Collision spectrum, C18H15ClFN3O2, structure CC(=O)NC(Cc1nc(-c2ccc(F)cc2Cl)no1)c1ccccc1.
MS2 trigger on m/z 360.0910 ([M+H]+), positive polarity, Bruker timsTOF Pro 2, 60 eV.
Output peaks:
strong (>30%): 103.0548 106.0658
medium (5-30%): 77.0396 79.0552 116.9909 131.0499 168.9971
weak (<5%): 102.0472 128.9909 156.0017 196.9919 232.0335
CCS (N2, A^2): 182.4
